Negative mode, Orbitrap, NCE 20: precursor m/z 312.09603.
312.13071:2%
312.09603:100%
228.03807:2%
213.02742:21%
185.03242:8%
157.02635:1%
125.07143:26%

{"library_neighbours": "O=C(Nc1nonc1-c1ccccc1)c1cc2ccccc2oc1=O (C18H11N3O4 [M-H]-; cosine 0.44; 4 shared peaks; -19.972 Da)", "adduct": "[M-H]-", "formula": "C14H14F3N3O2", "precursor_ion": "C14H13F3N3O2-", "fragments": "185.03242 C8H4F3N2-", "rdbe": "8", "smiles": "CCCCC(=O)Nc1nnc(-c2ccc(C(F)(F)F)cc2)o1"}
